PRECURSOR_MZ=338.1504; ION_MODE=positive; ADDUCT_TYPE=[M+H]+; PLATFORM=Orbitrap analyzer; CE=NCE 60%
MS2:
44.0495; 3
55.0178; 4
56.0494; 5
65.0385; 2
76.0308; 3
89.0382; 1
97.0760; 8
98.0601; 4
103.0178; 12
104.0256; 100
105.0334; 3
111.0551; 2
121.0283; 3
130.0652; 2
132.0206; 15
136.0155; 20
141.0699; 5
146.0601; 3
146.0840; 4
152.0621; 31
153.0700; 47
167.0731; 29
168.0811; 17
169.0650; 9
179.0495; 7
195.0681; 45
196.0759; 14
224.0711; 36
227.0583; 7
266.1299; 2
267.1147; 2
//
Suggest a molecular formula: C19H19N3O3
What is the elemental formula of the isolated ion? C19H20N3O3+
What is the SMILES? O=C1CCN(C(=O)c2ccc(C(=O)Nc3ccccc3)cc2)CCN1
